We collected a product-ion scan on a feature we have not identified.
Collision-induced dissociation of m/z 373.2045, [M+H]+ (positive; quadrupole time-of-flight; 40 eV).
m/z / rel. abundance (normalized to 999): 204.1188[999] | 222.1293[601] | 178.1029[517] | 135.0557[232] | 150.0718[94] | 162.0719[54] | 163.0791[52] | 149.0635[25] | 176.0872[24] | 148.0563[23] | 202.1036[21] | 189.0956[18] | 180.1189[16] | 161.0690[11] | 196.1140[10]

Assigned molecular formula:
C20H25FN4O2
Give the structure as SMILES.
CC(NC(=O)c1n[nH]c2c1CCC2)c1cc(F)ccc1N1CCC(O)CC1
